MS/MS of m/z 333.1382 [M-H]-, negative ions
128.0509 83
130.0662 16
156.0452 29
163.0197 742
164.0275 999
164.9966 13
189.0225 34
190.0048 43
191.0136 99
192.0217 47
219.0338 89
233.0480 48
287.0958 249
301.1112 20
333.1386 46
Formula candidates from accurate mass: C13H26ClF3N2S (-0.8 ppm), C15H26O6S (+1.4 ppm), C18H23ClN2O2 (+2.0 ppm), C11H17F3N8O (-6.8 ppm); 53 CHNOPSFCl formulas within 10 ppm
Which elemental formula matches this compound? C18H23ClN2O2
Precursor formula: C18H22ClN2O2-
Fragment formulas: 287.0958 C16H16ClN2O-, 233.0480 C12H10ClN2O-, 219.0338 C11H8ClN2O-, 192.0217 C10H7ClNO-, 189.0225 C10H6ClN2-, 164.0275 C9H7ClN-, 128.0509 C9H6N-
What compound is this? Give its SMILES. C1(CC)(CO)CCCN(C(=O)c2c(C)[nH]c3ccc(Cl)cc23)C1
Instrument: Bruker timsTOF Pro 2
Energy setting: 60 eV
Collision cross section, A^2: 180.2
